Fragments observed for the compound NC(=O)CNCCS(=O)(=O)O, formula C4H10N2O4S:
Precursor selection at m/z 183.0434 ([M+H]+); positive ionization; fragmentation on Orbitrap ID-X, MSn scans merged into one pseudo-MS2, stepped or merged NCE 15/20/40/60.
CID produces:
S [30-100%]: m/z 56.0495	138.0219	120.0114
M [5-30%]: m/z 183.0437	115.9812	41.0261	108.0114	62.9899
W [0-5%]: m/z 79.0211	45.0335	57.0573
